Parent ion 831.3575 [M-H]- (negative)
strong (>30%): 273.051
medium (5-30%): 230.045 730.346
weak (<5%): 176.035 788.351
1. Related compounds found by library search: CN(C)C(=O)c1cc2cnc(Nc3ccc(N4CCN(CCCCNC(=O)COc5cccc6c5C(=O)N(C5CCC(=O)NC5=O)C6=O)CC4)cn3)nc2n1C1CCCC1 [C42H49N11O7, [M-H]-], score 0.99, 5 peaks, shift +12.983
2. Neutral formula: C43H48N10O8
3. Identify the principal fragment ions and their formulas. 788.351 C42H46N9O7-; 730.346 C40H44N9O5-; 273.051 C13H9N2O5-
4. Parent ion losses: CHNO (isocyanic acid) to 788.351
5. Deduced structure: CC(=O)c1c(C)c2cnc(Nc3ccc(N4CCN(CCCCNC(=O)COc5cccc6c5C(=O)N(C5CCC(=O)NC5=O)C6=O)CC4)cn3)nc2n(C2CCCC2)c1=O
6. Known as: BSJ-03-204
7. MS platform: Orbitrap ID-X
8. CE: NCE 30
